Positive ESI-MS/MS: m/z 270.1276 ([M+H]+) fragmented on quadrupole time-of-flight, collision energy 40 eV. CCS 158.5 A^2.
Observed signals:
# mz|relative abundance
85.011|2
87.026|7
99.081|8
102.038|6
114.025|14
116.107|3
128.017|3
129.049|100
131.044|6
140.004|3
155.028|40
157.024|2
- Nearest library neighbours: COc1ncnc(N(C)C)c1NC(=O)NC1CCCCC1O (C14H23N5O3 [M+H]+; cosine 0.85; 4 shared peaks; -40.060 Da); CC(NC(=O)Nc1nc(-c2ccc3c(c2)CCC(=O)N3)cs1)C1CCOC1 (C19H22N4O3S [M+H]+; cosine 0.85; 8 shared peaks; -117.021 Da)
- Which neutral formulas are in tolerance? C12H19N3O2S (+2.0 ppm), C10H24NO3PS (-4.2 ppm), C17H16FNO (-4.7 ppm), C8H19N3O7 (-7.3 ppm), C13H20NO3P (+8.3 ppm); 18 CHNOPSFCl formulas within 10 ppm
- Neutral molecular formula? C12H19N3O2S
- Assigned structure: CCc1csc(NC(=O)NC(C)C2CCCO2)n1
